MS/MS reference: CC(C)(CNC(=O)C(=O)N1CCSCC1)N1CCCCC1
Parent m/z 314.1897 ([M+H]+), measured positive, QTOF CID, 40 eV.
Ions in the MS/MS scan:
86.097 31.7
87.027 7.8
104.054 11.4
130.033 100.0
229.101 4.3
CCS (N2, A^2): 177.1
